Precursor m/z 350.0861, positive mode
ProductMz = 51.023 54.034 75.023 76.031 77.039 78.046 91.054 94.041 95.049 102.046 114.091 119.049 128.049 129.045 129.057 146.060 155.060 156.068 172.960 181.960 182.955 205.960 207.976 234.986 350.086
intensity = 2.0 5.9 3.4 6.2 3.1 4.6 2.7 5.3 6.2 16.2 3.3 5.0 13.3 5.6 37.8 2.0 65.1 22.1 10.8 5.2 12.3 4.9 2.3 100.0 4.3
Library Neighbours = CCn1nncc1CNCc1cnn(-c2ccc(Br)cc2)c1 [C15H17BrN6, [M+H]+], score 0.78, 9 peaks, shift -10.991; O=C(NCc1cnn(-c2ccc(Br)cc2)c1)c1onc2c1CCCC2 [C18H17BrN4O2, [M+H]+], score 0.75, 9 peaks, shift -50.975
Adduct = [M+H]+
Neutral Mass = 349.0790
Formula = C16H20BrN3O
Smiles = C(C)C1CN(Cc2cnn(-c3ccc(Br)cc3)c2)CC1O
Instrument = Orbitrap ID-X, MSn scans merged into one pseudo-MS2
Collision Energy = merged NCE 20/30/40/60
